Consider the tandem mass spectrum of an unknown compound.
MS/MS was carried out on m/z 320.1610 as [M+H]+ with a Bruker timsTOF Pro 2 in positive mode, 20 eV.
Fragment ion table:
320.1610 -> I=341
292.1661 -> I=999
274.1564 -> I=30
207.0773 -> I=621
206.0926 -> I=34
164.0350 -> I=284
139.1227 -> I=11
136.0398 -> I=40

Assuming [M+H]+, subtracting the adduct gives 320.1610 - 1.0073 = 319.1537 Da for the neutral.
The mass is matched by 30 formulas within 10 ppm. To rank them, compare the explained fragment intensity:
C9H21N9O2S -0.5 ppm, 100%
C16H21N3O4 +1.6 ppm, 100%
C11H22ClN7O2 +4.3 ppm, 98%
C14H23F2N3OS +2.3 ppm, 95%
Fragment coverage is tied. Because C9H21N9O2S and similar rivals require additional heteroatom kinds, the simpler C16H21N3O4 is chosen (+1.6 ppm; RDBE 8).
Main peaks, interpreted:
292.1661 C15H22N3O3+, loss of carbon monoxide (CO)
274.1564 C15H20N3O2+, loss of CH2O2
207.0773 C10H11N2O3+, loss of C6H11NO
206.0926 C10H12N3O2+, loss of C6H10O2
164.0350 C8H6NO3+, loss of C8H16N2O
136.0398 C7H6NO2+, loss of C9H16N2O2
Each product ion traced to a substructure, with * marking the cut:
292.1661 *NCCN(C(=O)c1ccc2c(n1)OCCO2)C(*)CC(C)C
207.0773 *CCN(*)C(=O)c1ccc2c(n1)OCCO2
164.0350 *C(=O)c1ccc2c(n1)OCCO2
136.0398 *c1ccc2c(n1)OCCO2
Structure: O=C(c1ccc2c(n1)OCCO2)N1CCNC(=O)C1CC(C)C (C16H21N3O4).
